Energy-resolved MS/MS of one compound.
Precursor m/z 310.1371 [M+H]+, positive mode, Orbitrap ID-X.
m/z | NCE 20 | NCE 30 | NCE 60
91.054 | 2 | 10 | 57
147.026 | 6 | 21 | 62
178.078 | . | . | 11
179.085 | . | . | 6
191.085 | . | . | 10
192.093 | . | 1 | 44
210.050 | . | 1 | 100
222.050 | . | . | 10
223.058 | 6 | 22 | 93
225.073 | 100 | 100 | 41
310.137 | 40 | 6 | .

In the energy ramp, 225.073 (C15H13S+) starts as the base peak and 210.050 (C14H10S+) ends as it.
{"fragments": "225.073 C15H13S+; 223.058 C15H11S+; 210.050 C14H10S+; 192.093 C15H12+; 191.085 C15H11+; 178.078 C14H10+; 147.026 C9H7S+; 91.054 C7H7+", "formula": "C18H19N3S", "smiles": "c1ccc2c(c1)CSc1ccccc1C2CNC1=NCCN1"}
